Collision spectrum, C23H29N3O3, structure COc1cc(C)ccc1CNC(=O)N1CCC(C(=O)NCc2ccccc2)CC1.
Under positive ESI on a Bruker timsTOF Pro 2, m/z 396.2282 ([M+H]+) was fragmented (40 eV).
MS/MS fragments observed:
77.039 4
79.054 5
84.081 3
91.054 3
103.055 3
105.070 59
107.086 6
112.076 15
135.081 100
Ion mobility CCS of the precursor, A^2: 197.0
